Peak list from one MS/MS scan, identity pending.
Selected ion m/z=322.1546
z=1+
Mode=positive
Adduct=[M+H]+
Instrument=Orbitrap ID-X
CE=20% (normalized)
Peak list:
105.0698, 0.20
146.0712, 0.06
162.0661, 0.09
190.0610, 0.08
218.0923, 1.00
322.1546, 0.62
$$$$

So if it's [M+H]+, the molecule itself is 322.1546 - 1.0073 = 321.1473 Da.
Only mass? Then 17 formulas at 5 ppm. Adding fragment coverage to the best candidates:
C9H17F2N9O2 0.0 ppm, 84%
C19H19N3O2 -1.3 ppm, 100%
C11H21ClFN7O -2.2 ppm, 89%
C16H20FN3O3 -4.8 ppm, 100%
Equal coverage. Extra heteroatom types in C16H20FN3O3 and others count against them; C19H19N3O2 stands (-1.3 ppm, RDBE 12).
Proposed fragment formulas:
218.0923 C11H12N3O2+, loss of C8H8
190.0610 C9H8N3O2+, loss of C10H12
162.0661 C8H8N3O+, loss of C11H12O
146.0712 C8H8N3+, loss of C11H12O2
105.0698 C8H9+, loss of C11H11N3O2
Fragments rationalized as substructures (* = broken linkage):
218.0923 *Nc1nc(C(=O)OCC)nc2ccccc12
190.0610 *Nc1nc(C(=O)O*)nc2ccccc12
146.0712 *Nc1nc(*)nc2ccccc12
105.0698 *C(C)c1ccccc1
Final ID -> CCOC(=O)c1nc(NC(C)c2ccccc2)c2ccccc2n1 | C19H19N3O2
